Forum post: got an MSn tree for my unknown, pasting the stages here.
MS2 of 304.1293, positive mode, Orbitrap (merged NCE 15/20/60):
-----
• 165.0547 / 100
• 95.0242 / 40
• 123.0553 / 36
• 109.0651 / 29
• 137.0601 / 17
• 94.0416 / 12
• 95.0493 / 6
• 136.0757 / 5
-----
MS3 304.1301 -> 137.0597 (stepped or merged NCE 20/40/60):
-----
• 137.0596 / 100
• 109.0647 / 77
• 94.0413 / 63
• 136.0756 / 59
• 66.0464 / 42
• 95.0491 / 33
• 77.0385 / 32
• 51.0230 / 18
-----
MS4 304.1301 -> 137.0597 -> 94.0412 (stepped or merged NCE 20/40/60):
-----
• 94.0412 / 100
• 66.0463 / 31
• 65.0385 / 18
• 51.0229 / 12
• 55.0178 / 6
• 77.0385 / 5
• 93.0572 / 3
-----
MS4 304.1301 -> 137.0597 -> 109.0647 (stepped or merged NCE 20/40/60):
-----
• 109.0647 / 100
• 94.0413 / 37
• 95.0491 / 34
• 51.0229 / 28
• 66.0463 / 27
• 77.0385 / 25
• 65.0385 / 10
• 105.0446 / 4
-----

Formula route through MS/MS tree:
C15H18N3O4+ -(C7H9N3O2)-> C8H9O2+ -(C2H3O)-> C6H6O+
C15H18N3O4+ -(C7H9N3O2)-> C8H9O2+ -(CO)-> C7H9O+
1. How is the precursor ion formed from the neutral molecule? [M+H]+
2. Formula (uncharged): C15H17N3O4
3. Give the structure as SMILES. CCn1cc(C(=O)NC(C(=O)O)c2ccc(OC)cc2)cn1
